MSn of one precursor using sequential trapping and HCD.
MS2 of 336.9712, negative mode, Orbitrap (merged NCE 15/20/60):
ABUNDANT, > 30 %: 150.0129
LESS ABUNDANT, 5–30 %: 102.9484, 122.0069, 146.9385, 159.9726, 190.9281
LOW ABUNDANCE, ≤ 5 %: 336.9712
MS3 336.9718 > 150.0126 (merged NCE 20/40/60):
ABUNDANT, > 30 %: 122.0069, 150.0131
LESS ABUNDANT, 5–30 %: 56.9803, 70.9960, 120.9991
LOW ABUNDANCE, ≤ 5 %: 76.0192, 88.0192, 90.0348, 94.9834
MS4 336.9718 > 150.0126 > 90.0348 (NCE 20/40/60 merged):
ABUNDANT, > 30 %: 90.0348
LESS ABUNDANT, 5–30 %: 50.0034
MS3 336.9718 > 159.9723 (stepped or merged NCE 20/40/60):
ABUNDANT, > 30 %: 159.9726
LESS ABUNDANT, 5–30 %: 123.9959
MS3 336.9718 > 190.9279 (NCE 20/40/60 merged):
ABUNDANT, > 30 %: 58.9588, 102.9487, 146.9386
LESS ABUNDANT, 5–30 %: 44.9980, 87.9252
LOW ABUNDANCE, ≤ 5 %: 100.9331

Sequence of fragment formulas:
C13H7Cl2N4OS- -(C7H3Cl2NO)-> C6H4N3S- -(N2S)-> C6H4N-
C13H7Cl2N4OS- -(C7H3N3OS)-> C6H4Cl2N-
1. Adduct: [M-H]-
2. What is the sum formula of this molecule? C13H8Cl2N4OS
3. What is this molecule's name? BTdCPU
4. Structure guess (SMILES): O=C(Nc1ccc(Cl)c(Cl)c1)Nc1ccc2nnsc2c1
